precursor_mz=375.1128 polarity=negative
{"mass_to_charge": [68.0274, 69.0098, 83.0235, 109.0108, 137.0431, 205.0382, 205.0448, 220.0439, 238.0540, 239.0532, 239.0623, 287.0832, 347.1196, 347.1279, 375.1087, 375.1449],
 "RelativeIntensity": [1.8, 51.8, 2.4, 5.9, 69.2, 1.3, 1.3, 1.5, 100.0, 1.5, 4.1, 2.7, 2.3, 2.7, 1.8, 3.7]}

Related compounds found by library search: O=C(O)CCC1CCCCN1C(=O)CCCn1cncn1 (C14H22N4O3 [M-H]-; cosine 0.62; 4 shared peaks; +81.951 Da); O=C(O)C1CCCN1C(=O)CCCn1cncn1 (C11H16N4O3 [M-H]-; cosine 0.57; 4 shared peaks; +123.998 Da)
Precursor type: [M-H]-
Candidate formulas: C17H20N4O4S (-1.2 ppm), C17H26ClFN2S2 (-2.4 ppm), C16H23F2N2O2PS (+3.9 ppm), C12H18ClFN8O3 (+7.0 ppm), C11H20ClF3N6O3 (-9.8 ppm); 127 CHNOPSFCl formulas within 10 ppm
Molecular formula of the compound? C17H20N4O4S
Ion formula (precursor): C17H19N4O4S-
Fragment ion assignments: 238.0540 C11H12NO3S-, 137.0431 C8H9S-, 69.0098 C2HN2O-
Substructures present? amide, morpholine, thiophene
Which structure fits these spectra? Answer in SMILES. O=C(NCC(=O)N1CCOCC1c1ncon1)c1cc2c(s1)CCCC2
Instrument: Bruker timsTOF Pro 2
Collision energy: stepped 20/40/60 eV
CCS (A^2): 193.8
